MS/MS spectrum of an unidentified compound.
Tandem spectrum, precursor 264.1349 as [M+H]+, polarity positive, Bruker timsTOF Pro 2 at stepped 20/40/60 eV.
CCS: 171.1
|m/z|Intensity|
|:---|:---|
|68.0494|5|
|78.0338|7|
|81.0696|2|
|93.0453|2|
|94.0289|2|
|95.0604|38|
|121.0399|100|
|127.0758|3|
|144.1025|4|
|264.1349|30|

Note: [M+H]+ assumed; M = 264.1349 - 1.0073 = 263.1276 Da.
Filtering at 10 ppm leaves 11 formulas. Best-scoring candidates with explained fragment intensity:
C13H17N3O3 +2.4 ppm, 100%
C11H22NO4P -3.9 ppm, 94%
C12H22ClNO3 -4.6 ppm, 71%
C11H14FN7 -7.0 ppm, 96%
The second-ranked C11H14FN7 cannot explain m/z 144.1025, whereas C13H17N3O3 assigns it as C7H14NO2+.
Going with C13H17N3O3 here - most fragments fit it, +2.4 ppm off, RDBE 7.
Explained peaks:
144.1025 C7H14NO2+, loss of C6H4N2O
121.0399 C6H5N2O+, loss of C7H13NO2
95.0604 C5H7N2+, loss of C8H11NO3
78.0338 C5H4N+, loss of C8H14N2O3
68.0494 C4H6N+, loss of C9H12N2O3
Bond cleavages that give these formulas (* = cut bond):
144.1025 *NC1CCC(C(=O)O)CC1
121.0399 *C(=O)Nc1cccnc1
95.0604 *Nc1cccnc1
78.0338 *c1cccnc1
The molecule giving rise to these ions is O=C(Nc1cccnc1)NC1CCC(C(=O)O)CC1 (C13H17N3O3).
